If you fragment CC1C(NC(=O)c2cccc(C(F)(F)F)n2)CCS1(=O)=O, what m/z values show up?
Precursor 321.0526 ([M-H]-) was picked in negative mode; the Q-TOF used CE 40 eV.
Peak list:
63.9625;26%,
93.0008;11%,
106.0083;4%,
110.0608;5%,
126.0164;100%,
146.0223;41%,
202.0463;5%,
229.0594;17%
CCS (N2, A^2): 169.1
